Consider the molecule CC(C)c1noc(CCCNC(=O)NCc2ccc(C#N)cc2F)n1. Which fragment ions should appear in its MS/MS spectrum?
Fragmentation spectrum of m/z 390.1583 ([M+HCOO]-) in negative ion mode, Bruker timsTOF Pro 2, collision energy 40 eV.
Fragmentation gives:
**WEAK** 138.067 [C6H8N3O-], 196.072
**MEDIUM** 100.019 [C7H2N-], 118.027, 118.032, 131.062 [C8H7N2-], 143.024 [C8H3N2O-], 145.041 [C8H5N2O-], 157.077, 167.061, 194.077
**STRONG** 120.025 [C7H3FN-], 170.036 [C9H4N3O-], 171.044, 172.051 [C9H6N3O-], 193.107
Ion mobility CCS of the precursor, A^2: 199.9
